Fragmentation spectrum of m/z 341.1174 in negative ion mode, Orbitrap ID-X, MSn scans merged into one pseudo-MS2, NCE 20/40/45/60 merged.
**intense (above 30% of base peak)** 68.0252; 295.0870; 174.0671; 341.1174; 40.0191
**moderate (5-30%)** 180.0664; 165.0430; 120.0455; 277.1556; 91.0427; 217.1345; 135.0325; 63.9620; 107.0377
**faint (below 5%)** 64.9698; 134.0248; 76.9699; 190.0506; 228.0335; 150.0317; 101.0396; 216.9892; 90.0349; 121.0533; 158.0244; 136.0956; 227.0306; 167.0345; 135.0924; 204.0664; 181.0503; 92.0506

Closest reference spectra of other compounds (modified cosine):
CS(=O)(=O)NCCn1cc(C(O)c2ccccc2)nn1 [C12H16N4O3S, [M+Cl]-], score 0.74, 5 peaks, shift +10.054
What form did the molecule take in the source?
[M-H]-
Determine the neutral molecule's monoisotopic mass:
342.1249
Formulas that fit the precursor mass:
C15H22N2O5S (-0.8 ppm), C14H28FO2PS2 (-1.6 ppm), C15H20ClFN4O2 (-3.5 ppm), C11H16ClFN10 (+4.3 ppm), C14H25F2O3PS (+4.9 ppm); 37 CHNOPSFCl formulas within 5 ppm
Top-ranked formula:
C15H22N2O5S
Key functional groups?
ester; methoxy; secondary amine; sulfonamide; benzene ring; piperidine
Canonical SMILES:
COC(=O)c1ccc(S(=O)(=O)NC2CCCNC2C)cc1OC
Identity:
methyl 2-methoxy-4-[(2-methylpiperidin-3-yl)sulfamoyl]benzoate
